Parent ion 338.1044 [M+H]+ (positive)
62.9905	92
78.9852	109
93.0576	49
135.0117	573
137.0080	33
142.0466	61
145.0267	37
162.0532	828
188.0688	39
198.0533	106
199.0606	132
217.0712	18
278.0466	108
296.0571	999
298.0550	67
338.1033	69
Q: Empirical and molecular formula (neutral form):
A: C14H18F3NO3S
Q: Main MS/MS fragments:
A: 296.0571 C11H13F3NO3S+, 278.0466 C11H11F3NO2S+, 162.0532 C7H7F3N+, 135.0117 C4H7O3S+, 78.9852 CH3O2S+
Q: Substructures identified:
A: amide, sulfone, benzene ring, trifluoromethyl
Q: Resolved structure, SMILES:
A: CC(C)N(C(=O)C(C)S(C)(=O)=O)c1cccc(C(F)(F)F)c1
Q: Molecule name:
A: 2-methanesulfonyl-N-(propan-2-yl)-N-[3-(trifluoromethyl)phenyl]propanamide
Q: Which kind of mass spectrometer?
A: Bruker timsTOF Pro 2
Q: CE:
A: stepped 20/40/60 eV
Q: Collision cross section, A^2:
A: 167.9
